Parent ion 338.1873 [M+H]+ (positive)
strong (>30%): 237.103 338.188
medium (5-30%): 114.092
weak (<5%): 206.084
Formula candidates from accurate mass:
C14H29Cl2N5 (+0.1 ppm), C20H23N3O2 (+3.0 ppm), C13H28FN5S2 (+8.9 ppm); 29 CHNOPSFCl formulas within 10 ppm
Chemical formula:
C20H23N3O2
Write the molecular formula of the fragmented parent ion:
C20H24N3O2+
MS2 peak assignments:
237.103 C15H13N2O+; 206.084 C14H10N2+; 114.092 C6H12NO+
Groups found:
methoxy; tertiary amine; benzene ring; morpholine; imidazole
Please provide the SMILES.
COc1ccc(-n2c(CN3CCOC(C)C3)nc3ccccc32)cc1
What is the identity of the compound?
1-(4-methoxyphenyl)-2-[(2-methylmorpholin-4-yl)methyl]-1H-1,3-benzodiazole
MS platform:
Bruker timsTOF Pro 2
Collision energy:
20 eV
Collision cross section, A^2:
185.3
